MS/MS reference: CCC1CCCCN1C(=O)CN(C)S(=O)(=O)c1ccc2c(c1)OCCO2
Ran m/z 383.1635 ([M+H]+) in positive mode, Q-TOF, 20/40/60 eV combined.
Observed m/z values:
[m/z 383.164 I 100 = C18H27N2O5S+ / m/z 199.007 I 75 = C8H7O4S+ / m/z 135.044 I 72 = C8H7O2+ / m/z 242.049 I 43 = C10H12NO4S+ / m/z 107.013 I 29 = C6H3O2+ / m/z 151.040 I 12 / m/z 163.051 I 6 / m/z 340.122 I 4 = C16H22NO5S+]
